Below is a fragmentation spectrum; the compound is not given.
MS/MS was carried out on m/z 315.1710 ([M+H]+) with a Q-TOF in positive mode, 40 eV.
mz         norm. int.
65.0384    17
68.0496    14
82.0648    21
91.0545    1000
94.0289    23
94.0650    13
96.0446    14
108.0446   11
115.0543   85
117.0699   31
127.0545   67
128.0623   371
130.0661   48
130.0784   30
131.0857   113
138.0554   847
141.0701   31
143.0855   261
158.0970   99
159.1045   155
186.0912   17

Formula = C18H22N2O3
Smiles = CC(C)c1cc(C(=O)N2CCC(CO)(c3ccccc3)C2)no1
Name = {3-phenyl-1-[5-(propan-2-yl)-1,2-oxazole-3-carbonyl]pyrrolidin-3-yl}methanol
